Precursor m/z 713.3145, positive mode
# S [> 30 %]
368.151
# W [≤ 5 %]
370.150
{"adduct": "[2M+Na]+", "formula": "C17H23N5OS", "instrument": "Bruker timsTOF Pro 2", "collision_energy": "stepped 20/40/60 eV", "ccs": "257.0"}
